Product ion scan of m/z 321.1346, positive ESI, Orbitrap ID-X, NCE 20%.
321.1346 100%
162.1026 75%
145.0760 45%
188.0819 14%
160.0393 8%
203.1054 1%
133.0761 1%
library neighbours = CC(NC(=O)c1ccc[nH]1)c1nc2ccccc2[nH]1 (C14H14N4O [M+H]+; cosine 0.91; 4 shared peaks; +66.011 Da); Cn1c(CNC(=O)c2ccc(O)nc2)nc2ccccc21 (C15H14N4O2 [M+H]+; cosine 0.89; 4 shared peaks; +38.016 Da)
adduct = [M+H]+
formula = C18H16N4O2
fragments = 188.0819 C10H10N3O+; 162.1026 C9H12N3+; 160.0393 C9H6NO2+; 145.0760 C9H9N2+
groups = amide; benzene ring; imidazole
smiles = Cn1c(CNC(=O)Cc2noc3ccccc23)nc2ccccc21
